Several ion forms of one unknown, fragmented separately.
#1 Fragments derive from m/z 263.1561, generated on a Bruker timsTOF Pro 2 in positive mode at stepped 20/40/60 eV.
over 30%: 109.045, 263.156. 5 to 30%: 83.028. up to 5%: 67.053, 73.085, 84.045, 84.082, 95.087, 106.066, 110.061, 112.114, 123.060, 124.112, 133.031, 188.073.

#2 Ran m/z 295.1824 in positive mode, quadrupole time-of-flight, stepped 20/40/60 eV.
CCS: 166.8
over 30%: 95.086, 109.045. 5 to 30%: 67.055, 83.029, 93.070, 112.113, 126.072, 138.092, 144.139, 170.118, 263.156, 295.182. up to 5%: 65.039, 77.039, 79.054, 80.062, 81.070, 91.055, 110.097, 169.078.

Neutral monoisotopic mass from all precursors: 294.1750 from 263.1561 as [M+H-CH3OH]+, 294.1751 from 295.1824 as [M+H]+.
formula	C16H23FN2O2
fragments	from the [M+H-CH3OH]+ precursor, 109.045 C7H6F+; 95.087 C7H11+; 84.082 C5H10N+
smiles	COCCC1(CNC(=O)NCc2ccc(F)cc2)CCC1
name	1-[(4-fluorophenyl)methyl]-3-{[1-(2-methoxyethyl)cyclobutyl]methyl}urea
